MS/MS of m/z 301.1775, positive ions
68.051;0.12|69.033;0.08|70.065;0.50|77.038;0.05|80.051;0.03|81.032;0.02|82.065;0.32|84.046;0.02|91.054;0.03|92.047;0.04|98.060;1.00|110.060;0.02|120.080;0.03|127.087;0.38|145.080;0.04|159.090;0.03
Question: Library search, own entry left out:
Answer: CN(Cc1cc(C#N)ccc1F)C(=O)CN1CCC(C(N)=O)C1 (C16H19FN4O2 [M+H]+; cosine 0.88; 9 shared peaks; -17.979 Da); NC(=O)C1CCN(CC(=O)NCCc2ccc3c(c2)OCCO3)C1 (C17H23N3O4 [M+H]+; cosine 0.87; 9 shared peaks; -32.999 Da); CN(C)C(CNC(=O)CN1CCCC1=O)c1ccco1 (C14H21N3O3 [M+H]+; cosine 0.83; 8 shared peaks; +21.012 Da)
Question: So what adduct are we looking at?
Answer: [M+H]+
Question: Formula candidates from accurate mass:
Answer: C17H23F3O (+0.4 ppm), C15H20N6O (+1.2 ppm), C14H24N2O5 (+5.7 ppm), C17H26F2S (-7.0 ppm); 21 CHNOPSFCl formulas within 10 ppm
Question: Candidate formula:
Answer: C15H20N6O
Question: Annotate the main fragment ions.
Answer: 127.087 C6H11N2O+; 98.060 C5H8NO+; 82.065 C5H8N+; 70.065 C4H8N+; 68.051 C4H6N+
Question: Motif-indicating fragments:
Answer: 77.038 = phenyl; 70.065 = pyrrolinium (proline/pyrrolidine immonium)
Question: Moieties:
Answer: amide; tertiary amine; benzene ring; pyrrolidine
Question: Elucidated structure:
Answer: Cc1cccc(C)c1-n1nnnc1CN1CCC(C(N)=O)C1
Question: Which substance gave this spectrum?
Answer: 1-{[1-(2,6-dimethylphenyl)-1H-1,2,3,4-tetrazol-5-yl]methyl}pyrrolidine-3-carboxamide
Question: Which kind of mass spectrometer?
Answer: Bruker timsTOF Pro 2
Question: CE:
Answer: 60 eV
Question: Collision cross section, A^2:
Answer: 169.0
